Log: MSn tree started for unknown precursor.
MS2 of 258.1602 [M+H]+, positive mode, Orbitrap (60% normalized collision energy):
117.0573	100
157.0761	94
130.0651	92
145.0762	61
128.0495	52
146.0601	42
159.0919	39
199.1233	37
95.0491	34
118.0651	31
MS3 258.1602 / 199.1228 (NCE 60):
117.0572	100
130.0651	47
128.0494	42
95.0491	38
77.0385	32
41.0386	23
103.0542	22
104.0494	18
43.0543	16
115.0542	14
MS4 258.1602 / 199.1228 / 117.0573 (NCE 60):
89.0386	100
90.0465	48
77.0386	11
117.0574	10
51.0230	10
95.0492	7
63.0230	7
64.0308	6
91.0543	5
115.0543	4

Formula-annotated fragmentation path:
C15H20N3O+, minus C2H5NO gives C13H15N2+
{"formula": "C15H19N3O", "smiles": "CC(=O)NCc1cn(-c2ccccc2)nc1C(C)C"}
